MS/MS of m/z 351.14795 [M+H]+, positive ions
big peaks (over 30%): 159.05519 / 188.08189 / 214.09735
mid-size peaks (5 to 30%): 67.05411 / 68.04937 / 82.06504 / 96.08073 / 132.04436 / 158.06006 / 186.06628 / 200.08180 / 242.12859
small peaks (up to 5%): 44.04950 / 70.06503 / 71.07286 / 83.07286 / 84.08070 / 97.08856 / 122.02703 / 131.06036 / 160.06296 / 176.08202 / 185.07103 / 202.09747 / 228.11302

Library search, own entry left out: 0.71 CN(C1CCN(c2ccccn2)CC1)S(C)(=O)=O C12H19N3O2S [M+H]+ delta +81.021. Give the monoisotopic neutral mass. 350.1413. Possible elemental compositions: C16H22N4O3S (-1.7 ppm), C9H25ClFN6O3P (+2.4 ppm), C15H27Cl2F3O (+4.5 ppm); 35 CHNOPSFCl formulas within 5 ppm. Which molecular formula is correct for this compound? C16H22N4O3S. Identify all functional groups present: sulfonamide; benzene ring; piperidine; pyrimidine. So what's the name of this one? N-methyl-N-[1-(3-methyl-4-oxo-3,4-dihydroquinazolin-2-yl)piperidin-3-yl]methanesulfonamide. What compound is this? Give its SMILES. CN(C1CCCN(c2nc3ccccc3c(=O)n2C)C1)S(C)(=O)=O. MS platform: Orbitrap ID-X. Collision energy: NCE 60.
